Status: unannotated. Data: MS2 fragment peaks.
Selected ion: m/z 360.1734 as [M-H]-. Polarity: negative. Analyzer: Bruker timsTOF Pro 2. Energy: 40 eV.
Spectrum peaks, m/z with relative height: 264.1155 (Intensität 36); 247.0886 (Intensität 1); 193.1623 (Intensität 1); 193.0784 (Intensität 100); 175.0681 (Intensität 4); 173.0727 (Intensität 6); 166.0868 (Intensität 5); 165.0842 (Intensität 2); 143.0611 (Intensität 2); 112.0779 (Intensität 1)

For [M-H]- the neutral molecule weighs 360.1734 + 1.0073 = 361.1807.
formula_candidates=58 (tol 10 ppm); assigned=C19H24FN3O3; error=+1.4 ppm; rdbe=9
Sub-formulas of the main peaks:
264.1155 C13H15FN3O2-, loss of C6H8O
193.0784 C10H10FN2O-, loss of C9H13NO2
175.0681 C10H8FN2-, loss of C9H15NO3
166.0868 C9H12NO2-, loss of C10H11FN2O
Give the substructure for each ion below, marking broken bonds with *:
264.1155 *NC(C)C(=O)Nc1ccc(F)c(N2CCCC2=O)c1
193.0784 *Nc1ccc(F)c(N2CCCC2=O)c1
166.0868 *C(=O)C(C)NC(=O)C1CCCC1
On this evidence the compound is 2-(cyclopentylformamido)-N-[4-fluoro-3-(2-oxopyrrolidin-1-yl)phenyl]propanamide (C19H24FN3O3), SMILES CC(NC(=O)C1CCCC1)C(=O)Nc1ccc(F)c(N2CCCC2=O)c1.
